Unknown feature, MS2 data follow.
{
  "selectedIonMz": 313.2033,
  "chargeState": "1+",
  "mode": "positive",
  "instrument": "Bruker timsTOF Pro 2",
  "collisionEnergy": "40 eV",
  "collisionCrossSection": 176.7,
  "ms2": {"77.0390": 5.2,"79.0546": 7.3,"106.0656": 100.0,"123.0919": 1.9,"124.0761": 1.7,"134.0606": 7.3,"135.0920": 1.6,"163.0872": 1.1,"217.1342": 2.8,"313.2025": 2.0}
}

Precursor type [M+H]+; M(neutral) = 313.2033 - 1.0073 = 312.1960 Da.
18 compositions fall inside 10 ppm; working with C18H24N4O (+3.2 ppm; RDBE 9).
Fragment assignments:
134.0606 C8H8NO+, loss of C10H17N3
106.0656 C7H8N+, loss of C11H17N3O
77.0390 C6H5+, loss of C12H20N4O
Explained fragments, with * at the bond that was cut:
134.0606 *C(=O)c1cc(CC)ccn1
106.0656 *c1cc(CC)ccn1
Assigned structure CCc1ccnc(C(=O)N2CCC(c3cnn(CC)c3)CC2)c1; molecular formula C18H24N4O.
